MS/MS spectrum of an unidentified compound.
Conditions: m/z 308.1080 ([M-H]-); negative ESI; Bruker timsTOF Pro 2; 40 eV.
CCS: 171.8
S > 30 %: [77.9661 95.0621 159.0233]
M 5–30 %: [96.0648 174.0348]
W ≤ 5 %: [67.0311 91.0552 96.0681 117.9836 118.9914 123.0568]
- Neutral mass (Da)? 309.1147
- PRECURSOR_FORMULA: C14H18N3O3S-
- List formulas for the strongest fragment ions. 159.0233 C5H7N2O2S-, 95.0621 C5H7N2-, 77.9661 NO2S-
- Formula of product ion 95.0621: C5H7N2-
- Which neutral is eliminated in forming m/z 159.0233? C9H11NO
- Composition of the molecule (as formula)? C14H19N3O3S
- Calc. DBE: 7
- Substructure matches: alcohol; sulfonamide; benzene ring; pyrazole
- Structure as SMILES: CCn1cc(S(=O)(=O)NC(CO)Cc2ccccc2)cn1
